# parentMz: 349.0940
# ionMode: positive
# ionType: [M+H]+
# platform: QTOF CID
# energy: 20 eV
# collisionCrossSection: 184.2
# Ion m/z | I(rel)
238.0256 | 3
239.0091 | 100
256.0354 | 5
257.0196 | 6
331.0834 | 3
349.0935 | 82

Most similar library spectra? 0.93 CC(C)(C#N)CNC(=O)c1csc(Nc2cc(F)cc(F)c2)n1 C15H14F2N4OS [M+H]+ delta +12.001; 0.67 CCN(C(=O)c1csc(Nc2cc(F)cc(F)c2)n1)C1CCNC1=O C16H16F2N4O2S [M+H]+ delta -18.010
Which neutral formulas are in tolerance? C11H18ClN6O3P (+0.2 ppm), C16H14F2N4OS (+3.1 ppm), C14H16F3N2O3P (+4.8 ppm), C20H19Cl2F (+5.6 ppm), C9H15F3N4O7 (-7.4 ppm); 105 CHNOPSFCl formulas within 10 ppm
Q: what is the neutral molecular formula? C16H14F2N4OS
Output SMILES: c1(Nc2nc(C(=O)NC3CCCC3C#N)cs2)cc(F)cc(F)c1
